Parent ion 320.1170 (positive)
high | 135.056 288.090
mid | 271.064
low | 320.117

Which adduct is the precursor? [M+H]+. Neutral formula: C16H18ClN3O2. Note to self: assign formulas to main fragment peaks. 288.090 C15H15ClN3O+; 271.064 C15H12ClN2O+; 135.056 C7H7N2O+. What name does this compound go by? N-[2-(3-chlorophenyl)-2-methoxyethyl]-1H,4H,5H,6H-cyclopenta[c]pyrazole-3-carboxamide. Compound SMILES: COC(CNC(=O)c1n[nH]c2c1CCC2)c1cccc(Cl)c1. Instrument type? Bruker timsTOF Pro 2. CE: 20 eV. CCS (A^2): 176.3.
